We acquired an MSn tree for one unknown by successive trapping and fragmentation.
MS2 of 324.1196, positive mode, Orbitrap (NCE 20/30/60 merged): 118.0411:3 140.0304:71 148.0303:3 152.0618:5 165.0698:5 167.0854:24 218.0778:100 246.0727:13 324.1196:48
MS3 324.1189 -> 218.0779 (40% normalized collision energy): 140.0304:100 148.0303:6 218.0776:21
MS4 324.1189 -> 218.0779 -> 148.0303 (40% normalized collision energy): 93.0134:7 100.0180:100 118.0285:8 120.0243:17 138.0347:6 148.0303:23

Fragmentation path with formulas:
C20H16F2NO+ -(C7H6O)-> C13H10F2N+
1. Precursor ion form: [M+H]+
2. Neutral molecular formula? C20H15F2NO
3. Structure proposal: c1ccc(C(C(=O)Nc2c(F)cccc2F)c2ccccc2)cc1
